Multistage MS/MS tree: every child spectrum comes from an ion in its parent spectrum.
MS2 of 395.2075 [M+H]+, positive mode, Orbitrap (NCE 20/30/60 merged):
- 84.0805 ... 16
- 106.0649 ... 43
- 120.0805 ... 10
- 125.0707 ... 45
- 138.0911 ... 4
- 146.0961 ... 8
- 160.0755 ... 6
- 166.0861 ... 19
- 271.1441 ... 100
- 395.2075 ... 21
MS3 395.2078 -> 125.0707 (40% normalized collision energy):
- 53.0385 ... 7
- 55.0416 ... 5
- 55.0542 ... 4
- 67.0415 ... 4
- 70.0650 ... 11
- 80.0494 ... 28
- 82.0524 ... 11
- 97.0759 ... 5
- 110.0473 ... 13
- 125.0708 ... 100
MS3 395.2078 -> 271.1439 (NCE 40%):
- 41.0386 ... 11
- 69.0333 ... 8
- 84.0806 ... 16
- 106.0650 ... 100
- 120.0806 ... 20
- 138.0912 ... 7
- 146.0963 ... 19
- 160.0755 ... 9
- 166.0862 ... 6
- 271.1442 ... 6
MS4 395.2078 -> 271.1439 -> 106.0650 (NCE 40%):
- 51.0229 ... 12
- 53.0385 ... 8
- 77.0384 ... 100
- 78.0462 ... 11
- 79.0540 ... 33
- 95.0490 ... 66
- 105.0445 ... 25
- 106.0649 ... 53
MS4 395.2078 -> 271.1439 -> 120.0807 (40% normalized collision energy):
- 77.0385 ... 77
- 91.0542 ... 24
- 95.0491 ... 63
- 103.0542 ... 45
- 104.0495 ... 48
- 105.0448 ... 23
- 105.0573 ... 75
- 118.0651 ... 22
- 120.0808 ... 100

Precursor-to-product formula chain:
C22H27N4O3+ -(C16H18N2O2)-> C6H9N2O+
C22H27N4O3+ -(C6H8N2O)-> C16H19N2O2+ -(C9H11NO2)-> C7H8N+
C22H27N4O3+ -(C6H8N2O)-> C16H19N2O2+ -(C8H9NO2)-> C8H10N+
Question: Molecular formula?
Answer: C22H26N4O3
Question: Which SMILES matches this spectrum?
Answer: CCc1cnc(OC2CCN(C(=O)C3CC(=O)N(c4ccccc4)C3)CC2)nc1
